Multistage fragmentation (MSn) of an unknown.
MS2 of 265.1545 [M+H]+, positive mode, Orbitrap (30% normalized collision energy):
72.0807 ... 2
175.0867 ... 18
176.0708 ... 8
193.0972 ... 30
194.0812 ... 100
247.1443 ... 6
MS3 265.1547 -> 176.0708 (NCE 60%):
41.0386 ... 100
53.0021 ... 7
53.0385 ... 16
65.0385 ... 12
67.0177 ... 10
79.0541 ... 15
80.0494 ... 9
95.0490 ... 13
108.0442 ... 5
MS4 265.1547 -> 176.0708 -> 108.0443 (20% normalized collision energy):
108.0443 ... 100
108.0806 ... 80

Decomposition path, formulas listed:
C14H21N2O3+ -(C4H11NO)-> C10H10NO2+ -(C4H4O)-> C6H6NO+
formula: C14H20N2O3
name: 1-cyclopropyl-N-(1-hydroxy-2-methylpropan-2-yl)-6-methyl-4-oxo-1,4-dihydropyridine-3-carboxamide
smiles: Cc1cc(=O)c(C(=O)NC(C)(C)CO)cn1C1CC1
